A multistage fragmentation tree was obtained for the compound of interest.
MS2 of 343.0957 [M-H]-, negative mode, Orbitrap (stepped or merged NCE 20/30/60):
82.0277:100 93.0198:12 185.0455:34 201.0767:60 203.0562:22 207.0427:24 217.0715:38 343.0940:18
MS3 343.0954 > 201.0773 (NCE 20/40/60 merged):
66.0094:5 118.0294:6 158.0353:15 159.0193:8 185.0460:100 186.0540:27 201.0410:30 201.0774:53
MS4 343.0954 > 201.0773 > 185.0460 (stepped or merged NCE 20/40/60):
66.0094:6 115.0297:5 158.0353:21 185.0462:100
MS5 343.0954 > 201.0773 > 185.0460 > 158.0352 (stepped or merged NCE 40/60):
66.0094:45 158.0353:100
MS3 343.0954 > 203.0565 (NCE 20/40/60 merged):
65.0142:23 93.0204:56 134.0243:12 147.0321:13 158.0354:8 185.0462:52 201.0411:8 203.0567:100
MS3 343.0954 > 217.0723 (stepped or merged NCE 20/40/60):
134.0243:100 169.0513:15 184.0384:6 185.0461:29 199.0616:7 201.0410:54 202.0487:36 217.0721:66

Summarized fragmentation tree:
C17H16ClN4O2- -(C7H7ClO)-> C10H9N4O- -(CH4)-> C9H5N4O- -(CHN)-> C8H4N3O-
C17H16ClN4O2- -(C8H9Cl)-> C9H7N4O2-
C17H16ClN4O2- -(C7H7Cl)-> C10H9N4O2-
Formula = C17H17ClN4O2
Smiles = c1cc(Cl)ccc1COc1c(CNc2ncn[nH]2)cccc1OC
